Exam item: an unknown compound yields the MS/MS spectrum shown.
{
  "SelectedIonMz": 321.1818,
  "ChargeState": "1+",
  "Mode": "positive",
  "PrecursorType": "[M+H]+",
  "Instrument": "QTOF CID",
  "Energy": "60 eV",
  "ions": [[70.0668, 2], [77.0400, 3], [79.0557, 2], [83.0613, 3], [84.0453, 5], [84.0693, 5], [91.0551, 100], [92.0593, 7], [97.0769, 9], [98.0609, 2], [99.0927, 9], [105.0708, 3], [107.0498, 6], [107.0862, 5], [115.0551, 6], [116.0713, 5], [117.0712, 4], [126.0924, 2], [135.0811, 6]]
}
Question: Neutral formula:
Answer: C17H24N2O4
Question: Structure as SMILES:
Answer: Cc1ccccc1OC(C)C(=O)N1CCN(CCC(=O)O)CC1
